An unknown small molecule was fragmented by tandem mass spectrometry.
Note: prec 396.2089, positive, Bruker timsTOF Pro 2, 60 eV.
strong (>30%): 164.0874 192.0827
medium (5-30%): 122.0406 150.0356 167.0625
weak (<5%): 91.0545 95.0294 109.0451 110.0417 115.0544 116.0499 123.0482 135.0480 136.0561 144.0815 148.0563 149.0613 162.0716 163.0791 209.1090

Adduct [M+H]+ -> M = 396.2089 - 1.0073 = 395.2016 Da
10 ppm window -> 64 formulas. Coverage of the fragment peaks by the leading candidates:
C20H27F2N3O3 -1.1 ppm, 97%
C23H26FN3O2 +1.8 ppm, 96%
C21H31FNO3P -2.4 ppm, 98%
C18H27ClFN7 +4.0 ppm, 97%
C16H23F2N9O +5.7 ppm, 97%
C23H26FN3O2 and C21H31FNO3P tie on the fragments. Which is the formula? C23H26FN3O2 (+1.8 ppm, RDBE 12).
Fragment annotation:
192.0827 C11H11FNO+, loss of C12H16N2O
167.0625 C8H8FN2O+, loss of C15H19NO
164.0874 C10H11FN+, loss of C13H16N2O2
150.0356 C8H5FNO+, loss of C15H22N2O
122.0406 C7H5FN+, loss of C16H22N2O2
Fragment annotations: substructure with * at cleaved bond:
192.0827 *C(=O)c1ccc(N2CCCC2)c(F)c1
164.0874 *c1ccc(N2CCCC2)c(F)c1
Which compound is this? N-(1-benzyl-2-oxopiperidin-3-yl)-3-fluoro-4-(pyrrolidin-1-yl)benzamide, C23H26FN3O2, SMILES C1CCN(c2ccc(C(=O)NC3CCCN(Cc4ccccc4)C3=O)cc2F)C1.
